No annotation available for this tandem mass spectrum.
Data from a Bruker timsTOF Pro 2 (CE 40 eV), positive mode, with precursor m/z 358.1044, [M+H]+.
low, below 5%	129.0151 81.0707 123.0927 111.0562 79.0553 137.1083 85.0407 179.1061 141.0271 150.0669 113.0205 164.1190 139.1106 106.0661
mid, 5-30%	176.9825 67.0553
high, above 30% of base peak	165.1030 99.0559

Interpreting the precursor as [M+H]+ gives M = 358.1044 - 1.0073, i.e. 357.0971 Da.
Of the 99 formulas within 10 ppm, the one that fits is C15H17F2N3O3S (+3.5 ppm, RDBE 8).
My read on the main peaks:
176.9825 C6H3F2O2S+, loss of C9H15N3O
99.0559 C4H7N2O+, loss of C11H11F2NO2S
81.0707 C6H9+, loss of C9H9F2N3O3S
67.0553 C5H7+, loss of C10H11F2N3O3S
Output: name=2,4-difluoro-N-[(1S,3R)-3-[(5-methyl-1,3,4-oxadiazol-2-yl)methyl]cyclopentyl]benzene-1-sulfonamide; formula=C15H17F2N3O3S; smiles=Cc1nnc(CC2CCC(NS(=O)(=O)c3ccc(F)cc3F)C2)o1
